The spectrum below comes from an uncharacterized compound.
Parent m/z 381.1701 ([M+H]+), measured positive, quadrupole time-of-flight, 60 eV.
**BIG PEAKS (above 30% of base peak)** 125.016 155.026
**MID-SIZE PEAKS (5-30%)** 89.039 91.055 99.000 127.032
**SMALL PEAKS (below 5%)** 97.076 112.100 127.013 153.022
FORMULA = C18H25ClN4O3
SMILES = COCc1noc(C(C)N2CCN(Cc3cc(Cl)ccc3OC)CC2)n1
